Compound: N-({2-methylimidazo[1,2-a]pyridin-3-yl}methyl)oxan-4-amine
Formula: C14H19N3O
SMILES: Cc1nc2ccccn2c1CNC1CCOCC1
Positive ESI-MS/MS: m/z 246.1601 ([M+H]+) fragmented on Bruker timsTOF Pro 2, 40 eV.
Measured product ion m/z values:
**low, below 5%** 118.0530 [C7H6N2+]
**mid, 5-30%** 145.0764 [C9H9N2+]; 78.0344
**high, above 30% of base peak** 133.0765 [C8H9N2+]
CCS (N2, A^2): 159.9
